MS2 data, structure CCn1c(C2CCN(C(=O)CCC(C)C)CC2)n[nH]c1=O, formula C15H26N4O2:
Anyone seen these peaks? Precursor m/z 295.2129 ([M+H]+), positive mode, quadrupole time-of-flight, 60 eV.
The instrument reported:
"MZ","int","ion"
"79.0546","33","C6H7+"
"80.0499","16","C5H6N+"
"81.0704","35","C6H9+"
"82.0658","94","C5H8N+"
"92.0501","15","C6H6N+"
"98.0354","34","C3H4N3O+"
"109.0763","16",""
"112.0509","14","C4H6N3O+"
"124.0510","31","C5H6N3O+"
"126.0667","53","C5H8N3O+"
"140.0823","26","C6H10N3O+"
"152.0821","100","C7H10N3O+"
"167.0932","36","C7H11N4O+"
"169.1091","34","C7H13N4O+"
"195.1239","20","C9H15N4O+"
"197.1398","15","C9H17N4O+"
CCS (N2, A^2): 178.8
